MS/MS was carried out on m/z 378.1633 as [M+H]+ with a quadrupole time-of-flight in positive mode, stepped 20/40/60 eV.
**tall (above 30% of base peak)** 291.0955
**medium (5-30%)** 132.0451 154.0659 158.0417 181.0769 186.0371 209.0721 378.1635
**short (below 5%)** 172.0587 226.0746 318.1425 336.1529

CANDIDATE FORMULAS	C12H28ClN3O8 (-1.2 ppm), C10H23F3N7O3P (+2.2 ppm), C19H21F2N3O3 (+2.5 ppm), C15H27ClF3NO4 (-5.4 ppm); 92 CHNOPSFCl formulas within 10 ppm
FORMULA	C19H21F2N3O3
GROUPS	amide; benzene ring; pyridine
SMILES	CCN(Cc1ccccc1NC(=O)c1ccnc(OCC(F)F)c1)C(C)=O
